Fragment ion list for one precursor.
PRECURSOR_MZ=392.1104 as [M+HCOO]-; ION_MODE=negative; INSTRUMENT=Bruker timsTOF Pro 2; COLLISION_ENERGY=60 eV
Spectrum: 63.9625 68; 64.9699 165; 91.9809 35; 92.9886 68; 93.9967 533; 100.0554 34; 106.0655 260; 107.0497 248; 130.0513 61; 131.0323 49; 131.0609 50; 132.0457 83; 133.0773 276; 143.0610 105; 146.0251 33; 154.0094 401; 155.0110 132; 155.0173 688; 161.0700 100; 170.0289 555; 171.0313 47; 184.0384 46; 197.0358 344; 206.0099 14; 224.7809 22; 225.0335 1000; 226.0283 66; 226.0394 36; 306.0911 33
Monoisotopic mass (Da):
347.1115
Q: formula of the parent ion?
C15H20F2N3O5S-
What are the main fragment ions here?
225.0335 C9H9N2O3S-; 155.0173 C7H7O2S-; 93.9967 CH4NO2S-
Peak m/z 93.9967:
CH4NO2S-
What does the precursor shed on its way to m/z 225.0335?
C6H11F2NO2
Empirical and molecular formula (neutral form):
C14H19F2N3O3S
What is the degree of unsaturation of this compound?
6
Groups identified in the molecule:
sulfonamide; urea; benzene ring; pyrrolidine
Connectivity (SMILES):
N(Cc1cccc(S(=O)(=O)NC)c1)C(=O)N1CCCC1C(F)F
